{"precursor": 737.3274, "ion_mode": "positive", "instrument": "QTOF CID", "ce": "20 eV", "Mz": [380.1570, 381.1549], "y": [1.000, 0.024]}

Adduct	[2M+Na]+
Neutral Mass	357.1689
Formula	C19H23N3O4
Precursor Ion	C38H46N6NaO8+
